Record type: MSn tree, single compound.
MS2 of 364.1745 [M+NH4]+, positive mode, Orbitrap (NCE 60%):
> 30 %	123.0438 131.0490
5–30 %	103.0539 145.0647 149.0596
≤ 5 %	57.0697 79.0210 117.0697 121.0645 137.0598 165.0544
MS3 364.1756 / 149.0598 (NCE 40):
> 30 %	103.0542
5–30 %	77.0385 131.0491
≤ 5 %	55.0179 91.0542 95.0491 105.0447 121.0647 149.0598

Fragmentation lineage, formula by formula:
C19H26NO6+, minus C10H17NO4 gives C9H9O2+
1. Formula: C19H22O6
2. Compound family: Linear diarylheptanoids
3. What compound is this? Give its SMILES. O=C(CCc1ccc(O)c(O)c1)CCC(O)Cc1ccc(O)c(O)c1
